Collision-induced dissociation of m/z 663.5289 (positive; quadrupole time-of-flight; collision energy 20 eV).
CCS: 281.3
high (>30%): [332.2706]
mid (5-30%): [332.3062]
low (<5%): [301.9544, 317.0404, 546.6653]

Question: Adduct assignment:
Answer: [2M+H]+
Question: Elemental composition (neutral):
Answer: C20H33N3O
Question: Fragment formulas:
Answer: 332.2706 C20H34N3O+
